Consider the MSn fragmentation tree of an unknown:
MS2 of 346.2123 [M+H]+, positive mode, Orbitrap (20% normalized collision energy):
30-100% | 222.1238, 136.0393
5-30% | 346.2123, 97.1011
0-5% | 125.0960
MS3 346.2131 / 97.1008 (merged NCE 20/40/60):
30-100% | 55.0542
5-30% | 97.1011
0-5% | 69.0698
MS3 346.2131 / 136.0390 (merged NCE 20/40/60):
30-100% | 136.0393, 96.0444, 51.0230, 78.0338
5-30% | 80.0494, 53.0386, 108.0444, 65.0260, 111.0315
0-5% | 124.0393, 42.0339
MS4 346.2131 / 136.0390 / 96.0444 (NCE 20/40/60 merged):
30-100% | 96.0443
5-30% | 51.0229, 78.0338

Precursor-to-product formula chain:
C19H28N3O3+, minus C12H15N3O3 gives C7H13+
C19H28N3O3+, minus C12H22N2O gives C7H6NO2+, minus C2O gives C5H6NO+
FORMULA	C19H27N3O3
SMILES	COc1ncccc1C(=O)N1CCN(C(=O)CC2CCCCC2)CC1
